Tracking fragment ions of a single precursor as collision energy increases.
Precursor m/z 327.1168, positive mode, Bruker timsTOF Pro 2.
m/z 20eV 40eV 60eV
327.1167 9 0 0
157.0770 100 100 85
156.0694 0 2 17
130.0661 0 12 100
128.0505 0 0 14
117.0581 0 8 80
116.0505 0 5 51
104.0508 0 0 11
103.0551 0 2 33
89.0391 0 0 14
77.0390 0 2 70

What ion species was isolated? [M+H]+
Write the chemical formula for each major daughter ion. 157.0770 C10H9N2+; 156.0694 C10H8N2+; 128.0505 C9H6N+; 103.0551 C8H7+; 89.0391 C7H5+; 77.0390 C6H5+
Predicted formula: C18H18N2O2S
Identify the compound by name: 1-phenyl-3-[(2-phenylethanesulfonyl)methyl]-1H-pyrazole
Top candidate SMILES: O=S(=O)(CCc1ccccc1)Cc1ccn(-c2ccccc2)n1
